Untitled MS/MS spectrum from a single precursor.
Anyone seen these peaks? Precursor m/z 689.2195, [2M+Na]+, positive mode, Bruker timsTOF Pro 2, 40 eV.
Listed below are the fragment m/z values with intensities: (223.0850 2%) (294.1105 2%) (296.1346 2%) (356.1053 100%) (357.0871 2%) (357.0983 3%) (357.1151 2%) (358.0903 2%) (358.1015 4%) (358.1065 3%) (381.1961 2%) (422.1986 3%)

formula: C16H19N3O3S
smiles: CCS(=O)(=O)N1CCN(C(=O)c2nccc3ccccc23)CC1
